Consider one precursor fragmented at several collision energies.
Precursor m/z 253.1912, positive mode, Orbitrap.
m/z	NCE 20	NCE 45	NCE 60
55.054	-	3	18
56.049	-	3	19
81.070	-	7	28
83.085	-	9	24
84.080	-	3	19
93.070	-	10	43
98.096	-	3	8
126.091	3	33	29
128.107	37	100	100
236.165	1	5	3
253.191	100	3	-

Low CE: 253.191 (C14H25N2O2+) most intense. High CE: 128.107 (C7H14NO+) most intense.
Question: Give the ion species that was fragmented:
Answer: [M+H]+
Question: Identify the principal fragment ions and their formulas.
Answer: 128.107 C7H14NO+, 126.091 C7H12NO+, 93.070 C7H9+, 84.080 C5H10N+, 83.085 C6H11+, 81.070 C6H9+, 56.049 C3H6N+, 55.054 C4H7+
Question: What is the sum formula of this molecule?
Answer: C14H24N2O2
Question: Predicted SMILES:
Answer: NC1CCCC(C(=O)N2C3CCC2CC(O)C3)C1
